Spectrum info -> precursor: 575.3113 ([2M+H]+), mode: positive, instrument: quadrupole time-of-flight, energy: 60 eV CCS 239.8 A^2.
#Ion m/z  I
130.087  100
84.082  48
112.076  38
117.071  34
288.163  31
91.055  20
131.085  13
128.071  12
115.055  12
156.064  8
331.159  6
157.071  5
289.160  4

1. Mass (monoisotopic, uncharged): 287.1521
2. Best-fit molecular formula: C17H21NO3
3. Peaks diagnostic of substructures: 91.055 = benzyl/tropylium
4. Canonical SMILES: CC1(C(=O)O)CCN(C(=O)CCC=Cc2ccccc2)C1
